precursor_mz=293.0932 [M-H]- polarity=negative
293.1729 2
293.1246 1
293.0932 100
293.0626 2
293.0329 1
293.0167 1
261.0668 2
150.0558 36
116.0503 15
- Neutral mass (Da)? 294.1004
- Formulas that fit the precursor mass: C17H14N2O3 (+0.1 ppm), C11H20Cl2N4O (-3.2 ppm), C11H15N6O2P (+3.6 ppm); 20 CHNOPSFCl formulas within 5 ppm
- Top-ranked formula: C17H14N2O3
- Elemental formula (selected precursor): C17H13N2O3-
- Can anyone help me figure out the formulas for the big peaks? 150.0558 C8H8NO2-, 116.0503 C8H6N-
- Inferred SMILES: COC(=O)c1ccccc1NC(=O)c1c[nH]c2ccccc12
- Identified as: Cephalandole B
- Instrument: Orbitrap ID-X
- Which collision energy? NCE 20%
